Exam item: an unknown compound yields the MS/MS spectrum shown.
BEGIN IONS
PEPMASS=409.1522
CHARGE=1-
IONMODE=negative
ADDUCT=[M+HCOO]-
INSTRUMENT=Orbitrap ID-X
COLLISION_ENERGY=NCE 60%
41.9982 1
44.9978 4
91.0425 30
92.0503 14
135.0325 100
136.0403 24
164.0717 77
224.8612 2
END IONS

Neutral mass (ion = [M+HCOO]-): 409.1522 - 44.9982 = 364.1540 Da.
Tolerance 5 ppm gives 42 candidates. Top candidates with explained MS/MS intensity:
C13H20N10OS -0.6 ppm, 99%
C20H20N4O3 +1.3 ppm, 99%
C14H26Cl2N6O -1.4 ppm, 99%
Coverage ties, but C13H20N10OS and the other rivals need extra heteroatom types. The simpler C20H20N4O3 is right (+1.3 ppm; RDBE 13).
Top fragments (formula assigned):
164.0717 C9H10NO2-, loss of C12H11N3O3
136.0403 C7H6NO2-, loss of C14H15N3O3
135.0325 C7H5NO2-, loss of C14H16N3O3
92.0503 C6H6N-, loss of C15H15N3O5
91.0425 C6H5N-, loss of C15H16N3O5
Result: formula C20H20N4O3, SMILES CCOC(=O)c1ccc(NC(=O)NCc2ccc(-n3cccn3)cc2)cc1
